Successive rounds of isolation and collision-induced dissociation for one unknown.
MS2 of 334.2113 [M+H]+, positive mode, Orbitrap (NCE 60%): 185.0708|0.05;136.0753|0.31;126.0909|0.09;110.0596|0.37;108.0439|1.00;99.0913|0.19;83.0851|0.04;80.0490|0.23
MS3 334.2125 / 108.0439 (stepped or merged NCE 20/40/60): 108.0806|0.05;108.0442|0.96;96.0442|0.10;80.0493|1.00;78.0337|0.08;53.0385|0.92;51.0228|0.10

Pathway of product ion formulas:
C18H28N3O3+, minus C12H22N2O2 gives C6H6NO+
1. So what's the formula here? C18H27N3O3
2. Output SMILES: N(C)(Cc1cccnc1OCC)C(=O)CC1CCN(C(C)=O)CC1
3. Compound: 2-(1-ACETYLPIPERIDIN-4-YL)-N-[(2-ETHOXYPYRIDIN-3-YL)METHYL]-N-METHYLACETAMIDE
